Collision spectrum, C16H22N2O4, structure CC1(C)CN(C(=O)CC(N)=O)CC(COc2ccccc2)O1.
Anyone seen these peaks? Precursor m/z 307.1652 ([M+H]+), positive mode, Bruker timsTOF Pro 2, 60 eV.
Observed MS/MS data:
77.039:100 79.055:46 80.050:4 82.066:11 84.081:25 91.055:10 103.054:27 105.071:84 107.050:14 108.082:7 115.054:12 133.065:8
